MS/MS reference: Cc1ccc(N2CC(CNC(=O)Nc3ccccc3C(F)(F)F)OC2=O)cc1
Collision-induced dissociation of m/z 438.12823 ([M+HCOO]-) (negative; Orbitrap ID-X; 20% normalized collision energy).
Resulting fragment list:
41.99802 118
160.03716 948
187.08673 534
348.13184 999
392.12195 157
